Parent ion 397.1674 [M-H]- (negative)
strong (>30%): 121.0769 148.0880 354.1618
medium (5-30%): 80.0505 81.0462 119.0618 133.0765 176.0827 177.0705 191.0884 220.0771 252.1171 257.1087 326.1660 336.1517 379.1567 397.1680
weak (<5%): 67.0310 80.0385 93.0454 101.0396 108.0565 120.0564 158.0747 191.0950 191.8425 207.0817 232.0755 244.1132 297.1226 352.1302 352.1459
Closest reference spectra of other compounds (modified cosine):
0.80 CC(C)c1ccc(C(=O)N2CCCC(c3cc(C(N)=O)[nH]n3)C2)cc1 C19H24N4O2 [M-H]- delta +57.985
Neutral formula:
C24H22N4O2
Identify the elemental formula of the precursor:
C24H21N4O2-
For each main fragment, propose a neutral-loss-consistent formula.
379.1567 C24H19N4O-, 354.1618 C23H20N3O-, 336.1517 C23H18N3-, 326.1660 C22H20N3-, 220.0771 C15H10NO-, 177.0705 C14H9-, 148.0880 C8H10N3-, 121.0769 C7H9N2-
RDBE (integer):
16
What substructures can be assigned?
amide; benzene ring; piperidine; pyrazole; alkyne
Inferred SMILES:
NC(=O)c1cc(C2CCCN(C(=O)c3ccc(C#Cc4ccccc4)cc3)C2)n[nH]1
Which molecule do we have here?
3-{1-[4-(2-phenylethynyl)benzoyl]piperidin-3-yl}-1H-pyrazole-5-carboxamide
Which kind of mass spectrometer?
Bruker timsTOF Pro 2
Energy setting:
40 eV
Collision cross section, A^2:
213.5
